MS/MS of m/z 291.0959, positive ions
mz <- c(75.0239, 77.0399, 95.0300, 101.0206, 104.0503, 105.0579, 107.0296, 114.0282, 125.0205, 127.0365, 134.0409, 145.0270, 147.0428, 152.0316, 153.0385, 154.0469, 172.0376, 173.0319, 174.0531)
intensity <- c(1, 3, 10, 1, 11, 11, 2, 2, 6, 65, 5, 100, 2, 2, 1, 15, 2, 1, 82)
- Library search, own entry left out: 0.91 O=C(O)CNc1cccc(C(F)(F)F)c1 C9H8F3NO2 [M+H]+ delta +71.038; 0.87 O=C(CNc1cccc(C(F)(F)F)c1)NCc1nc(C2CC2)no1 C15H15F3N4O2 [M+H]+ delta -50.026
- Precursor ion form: [M+H]+
- neutral_monoisotopic_mass: 290.0878
- Write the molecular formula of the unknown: C12H13F3N2O3
- Peak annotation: 174.0531 C8H7F3N+, 145.0270 C7H4F3+
- Record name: methyl 2-(2-{[3-(trifluoromethyl)phenyl]amino}acetamido)acetate
- Which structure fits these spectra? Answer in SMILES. COC(=O)CNC(=O)CNc1cccc(C(F)(F)F)c1
- Which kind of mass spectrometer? Bruker timsTOF Pro 2
- CE: 60 eV
- Collision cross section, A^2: 166.7
